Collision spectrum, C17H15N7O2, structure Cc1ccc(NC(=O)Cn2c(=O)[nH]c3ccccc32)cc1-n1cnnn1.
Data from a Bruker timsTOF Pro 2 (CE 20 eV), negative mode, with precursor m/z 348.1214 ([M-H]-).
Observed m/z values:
133.041 5
145.041 33
146.073 65
147.056 10
172.052 54
173.036 26
186.068 3
293.104 7
320.116 100
348.121 59
Ion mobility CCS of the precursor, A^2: 186.5
